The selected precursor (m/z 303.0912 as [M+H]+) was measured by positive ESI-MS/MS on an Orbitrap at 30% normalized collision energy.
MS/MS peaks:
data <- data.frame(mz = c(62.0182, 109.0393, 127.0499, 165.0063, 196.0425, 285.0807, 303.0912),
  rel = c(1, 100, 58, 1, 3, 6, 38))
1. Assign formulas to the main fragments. 285.0807 C14H13N4OS+; 109.0393 C5H5N2O+
2. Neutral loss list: H2O (water) to 285.0807
3. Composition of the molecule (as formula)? C14H14N4O2S
4. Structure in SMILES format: COc1ccc(C)c2sc(NC(=O)c3ccn(C)n3)nc12
